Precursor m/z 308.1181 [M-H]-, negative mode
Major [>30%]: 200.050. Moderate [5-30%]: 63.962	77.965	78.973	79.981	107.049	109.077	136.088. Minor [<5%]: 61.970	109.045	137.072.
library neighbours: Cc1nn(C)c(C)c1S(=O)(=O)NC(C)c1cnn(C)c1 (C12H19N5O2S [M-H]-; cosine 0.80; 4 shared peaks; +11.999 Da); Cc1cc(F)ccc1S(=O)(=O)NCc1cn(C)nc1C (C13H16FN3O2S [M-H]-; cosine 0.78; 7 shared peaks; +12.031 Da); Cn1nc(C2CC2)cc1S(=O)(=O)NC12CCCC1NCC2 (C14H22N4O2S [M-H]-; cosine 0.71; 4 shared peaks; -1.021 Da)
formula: C13H19N5O2S
precursor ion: C13H18N5O2S-
rdbe: 7
smiles: O=S(=O)(NCc1cc(CC)n[nH]1)c1cn2c(n1)CCCC2
name: N-[(3-ethyl-1H-pyrazol-5-yl)methyl]-5H,6H,7H,8H-imidazo[1,2-a]pyridine-2-sulfonamide
instrument: Orbitrap ID-X
collision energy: NCE 60%
